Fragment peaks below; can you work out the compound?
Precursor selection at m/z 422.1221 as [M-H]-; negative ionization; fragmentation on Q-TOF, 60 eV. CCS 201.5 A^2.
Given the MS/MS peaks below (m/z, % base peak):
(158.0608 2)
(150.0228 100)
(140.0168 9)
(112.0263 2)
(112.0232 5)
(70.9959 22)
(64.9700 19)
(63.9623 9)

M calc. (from [M-H]-): 422.1221 + 1.0073 = 423.1294 Da
Filtering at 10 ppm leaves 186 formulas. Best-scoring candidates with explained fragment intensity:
C18H23FN5O2PS -0.1 ppm, 100%
C16H26FN3O5S2 -1.0 ppm, 100%
C17H19F2N7O2S +1.1 ppm, 100%
C14H20F3N7O3S -1.6 ppm, 100%
C19H25N3O4S2 +1.7 ppm, 100%
Candidate C19H25N3O4S2 preferred (+1.7 ppm, RDBE 9); candidates such as C16H26FN3O5S2 achieve the same coverage only with more heteroatom kinds.
Peak-by-peak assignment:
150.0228 C4H8NO3S-, loss of C15H16N2OS
140.0168 C6H6NOS-, loss of C13H18N2O3S
112.0232 C5H6NS-, loss of C14H18N2O4S
64.9700 HO2S-, loss of C19H23N3O2S
63.9623 O2S-, loss of C19H24N3O2S
Parts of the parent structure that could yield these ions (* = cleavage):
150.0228 *S(=O)(=O)N1CCOCC1
112.0232 *c1sc(C)nc1C
So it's Cc1nc(C)c(C(C)NC(=O)c2cc(S(=O)(=O)N3CCOCC3)ccc2C)s1, which fits C19H25N3O4S2.
Be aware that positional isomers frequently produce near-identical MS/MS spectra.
